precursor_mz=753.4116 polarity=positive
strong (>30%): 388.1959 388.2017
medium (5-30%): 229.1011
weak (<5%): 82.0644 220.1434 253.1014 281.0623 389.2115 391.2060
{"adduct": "[2M+Na]+", "neutral_mass": "365.2103", "formula": "C22H27N3O2", "smiles": "O=C(Cc1ccc2ccccc2c1)NC1CCN(CC(=O)NC2CC2)CC1", "instrument": "Bruker timsTOF Pro 2", "collision_energy": "60 eV", "ccs": "266.6"}
